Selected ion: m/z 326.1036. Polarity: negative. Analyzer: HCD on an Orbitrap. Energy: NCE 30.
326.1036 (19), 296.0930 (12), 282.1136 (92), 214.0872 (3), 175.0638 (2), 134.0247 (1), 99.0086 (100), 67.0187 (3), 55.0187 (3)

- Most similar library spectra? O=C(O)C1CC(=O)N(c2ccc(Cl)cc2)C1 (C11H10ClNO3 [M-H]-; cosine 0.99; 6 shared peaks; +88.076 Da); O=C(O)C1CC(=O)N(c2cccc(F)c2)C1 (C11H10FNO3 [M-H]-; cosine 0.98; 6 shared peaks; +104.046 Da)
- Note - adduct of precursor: [M-H]-
- Formula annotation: C18H17NO5
- Name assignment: 1-[4-(2-methoxyphenoxy)phenyl]-5-oxopyrrolidine-3-carboxylic acid
- SMILES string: COc1ccccc1Oc1ccc(N2CC(C(=O)O)CC2=O)cc1
